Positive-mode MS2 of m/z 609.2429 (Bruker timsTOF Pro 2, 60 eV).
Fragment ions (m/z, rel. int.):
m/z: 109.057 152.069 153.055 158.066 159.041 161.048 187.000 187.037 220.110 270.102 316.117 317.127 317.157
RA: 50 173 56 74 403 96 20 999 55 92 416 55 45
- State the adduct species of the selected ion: [2M+Na]+
- neutral_monoisotopic_mass: 293.1263
- Formula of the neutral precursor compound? C15H19NO5
- Identify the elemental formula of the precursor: C30H38N2NaO10+
- Proposed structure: COc1ccc(C(NC(=O)C2CCCOC2)C(=O)O)cc1
